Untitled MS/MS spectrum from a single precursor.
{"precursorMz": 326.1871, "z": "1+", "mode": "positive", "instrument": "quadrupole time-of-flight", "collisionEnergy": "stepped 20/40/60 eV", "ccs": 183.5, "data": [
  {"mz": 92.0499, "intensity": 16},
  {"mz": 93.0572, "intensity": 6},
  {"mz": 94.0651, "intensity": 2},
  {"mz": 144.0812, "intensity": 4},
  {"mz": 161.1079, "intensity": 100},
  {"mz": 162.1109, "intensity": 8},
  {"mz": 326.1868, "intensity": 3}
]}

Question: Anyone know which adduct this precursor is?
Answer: [M+H]+
Question: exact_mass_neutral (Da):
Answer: 325.1790
Question: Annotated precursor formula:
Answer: C19H24N3O2+
Question: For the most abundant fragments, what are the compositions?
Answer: 161.1079 C10H13N2+; 144.0812 C10H10N+; 93.0572 C6H7N+; 92.0499 C6H6N+
Question: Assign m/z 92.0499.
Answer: C6H6N+
Question: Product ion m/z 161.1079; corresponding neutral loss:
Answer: C9H11NO2
Question: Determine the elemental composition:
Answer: C19H23N3O2
Question: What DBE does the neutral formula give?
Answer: 10
Question: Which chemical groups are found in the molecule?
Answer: amide; methoxy; tertiary amine; benzene ring; pyridine; pyrrolidine
Question: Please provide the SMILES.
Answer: COc1ccc(C)cc1NC(=O)C1CCCN1Cc1ccccn1
Question: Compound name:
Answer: N-(2-methoxy-5-methylphenyl)-1-[(pyridin-2-yl)methyl]pyrrolidine-2-carboxamide
